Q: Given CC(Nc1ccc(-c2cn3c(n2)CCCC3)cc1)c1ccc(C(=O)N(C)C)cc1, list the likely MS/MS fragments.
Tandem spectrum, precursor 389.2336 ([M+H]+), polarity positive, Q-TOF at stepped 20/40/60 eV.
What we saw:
strong (>30%): 213.127 389.235 [C24H29N4O+]
medium (5-30%): 186.116 [C12H14N2+] 212.119 [C13H14N3+] 316.182 [C21H22N3+]
weak (<5%): 131.050 [C9H7O+] 171.079 172.086 [C10H10N3+] 198.116 [C13H14N2+] 301.158 344.177 [C22H22N3O+]
Ion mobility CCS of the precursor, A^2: 195.0
